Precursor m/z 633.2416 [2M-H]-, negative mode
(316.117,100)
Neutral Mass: 317.1239
Formula: C15H18F3NO3
Fragments: 316.117 C15H17F3NO3-
Instrument: Bruker timsTOF Pro 2
Collision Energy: 20 eV
Ccs: 244.0
